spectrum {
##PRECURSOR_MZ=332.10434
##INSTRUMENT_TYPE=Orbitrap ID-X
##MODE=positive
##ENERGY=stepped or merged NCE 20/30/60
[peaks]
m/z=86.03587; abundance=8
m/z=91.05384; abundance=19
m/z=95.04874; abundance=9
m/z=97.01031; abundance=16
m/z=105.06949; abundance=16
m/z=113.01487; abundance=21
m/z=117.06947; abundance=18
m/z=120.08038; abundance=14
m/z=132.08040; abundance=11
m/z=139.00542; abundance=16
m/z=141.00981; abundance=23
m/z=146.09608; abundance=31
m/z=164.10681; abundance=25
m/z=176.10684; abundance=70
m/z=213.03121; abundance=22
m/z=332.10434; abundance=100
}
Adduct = [M+H]+
Formula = C18H18ClNO3
Smiles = O=C(COc1ccc(Cl)cc1)N1CCOC(c2ccccc2)C1
